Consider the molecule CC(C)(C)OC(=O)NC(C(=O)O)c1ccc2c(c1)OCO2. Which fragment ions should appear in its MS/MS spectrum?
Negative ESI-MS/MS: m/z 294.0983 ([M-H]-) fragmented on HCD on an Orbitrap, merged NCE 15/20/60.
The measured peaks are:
[176.0349 (1000)(C9H6NO3-) 148.0402 (925)(C8H6NO2-) 220.0246 (505)(C10H6NO5-) 250.1083 (238)(C13H16NO4-) 41.9981 (143)(CNO-) 57.0343 (129)(C3H5O-) 73.0656 (98)(C4H9O-) 118.0298 (92)(C7H4NO-) 120.0455 (73)(C7H6NO-) 91.0188 (65)(C6H3O-) 109.0295 (61)(C6H5O2-) 121.0295 (60)(C7H5O2-)]
